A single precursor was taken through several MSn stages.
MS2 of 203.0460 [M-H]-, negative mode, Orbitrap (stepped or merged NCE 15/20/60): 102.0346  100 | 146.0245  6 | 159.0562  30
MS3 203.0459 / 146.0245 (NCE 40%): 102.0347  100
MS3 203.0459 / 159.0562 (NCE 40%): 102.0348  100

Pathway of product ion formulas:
C10H7N2O3-, minus C2H3NO gives C8H4NO2-
C10H7N2O3-, minus CO2 gives C9H7N2O-
- Proposed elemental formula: C10H8N2O3
- Identify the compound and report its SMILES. Cn1nc(C(=O)O)c2ccccc2c1=O
